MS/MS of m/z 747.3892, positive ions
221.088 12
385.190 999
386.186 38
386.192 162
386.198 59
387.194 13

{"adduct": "[2M+Na]+", "formula": "C20H27FN2O3", "fragments": "385.190 C20H27FN2NaO3+", "instrument": "Bruker timsTOF Pro 2", "collision_energy": "60 eV", "ccs": "268.9"}
